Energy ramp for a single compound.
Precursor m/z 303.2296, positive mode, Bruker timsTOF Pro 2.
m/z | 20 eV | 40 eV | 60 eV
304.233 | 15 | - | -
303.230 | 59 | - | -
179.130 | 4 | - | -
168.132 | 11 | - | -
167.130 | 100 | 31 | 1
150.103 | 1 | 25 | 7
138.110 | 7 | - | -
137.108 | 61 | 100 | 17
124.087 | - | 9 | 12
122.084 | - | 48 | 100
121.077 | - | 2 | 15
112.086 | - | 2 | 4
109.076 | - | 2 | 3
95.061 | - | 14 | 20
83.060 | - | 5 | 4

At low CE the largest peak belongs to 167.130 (C8H15N4+); by high CE, 122.084 (C7H10N2+) is largest.
adduct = [M+H]+
fragments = 167.130 C8H15N4+; 150.103 C8H12N3+; 137.108 C8H13N2+; 124.087 C6H10N3+; 122.084 C7H10N2+; 121.077 C7H9N2+; 95.061 C5H7N2+
formula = C16H26N6
smiles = CCc1nc2n(n1)CC(NCc1c[nH]nc1C(C)(C)C)CC2
name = N-[(3-tert-butyl-1H-pyrazol-4-yl)methyl]-2-ethyl-5H,6H,7H,8H-[1,2,4]triazolo[1,5-a]pyridin-6-amine
